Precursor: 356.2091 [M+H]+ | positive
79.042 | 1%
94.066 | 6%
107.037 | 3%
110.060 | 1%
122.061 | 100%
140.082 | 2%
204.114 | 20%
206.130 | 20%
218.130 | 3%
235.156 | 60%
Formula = C19H25N5O2
Groups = amide, pyrrolidine, pyrimidine
Smiles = O=C(c1cc[nH]c1CC)N1CCC(c2cc(O)nc(N3CCCC3)n2)C1
Instrument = Bruker timsTOF Pro 2
Collision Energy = 40 eV
Ccs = 183.4
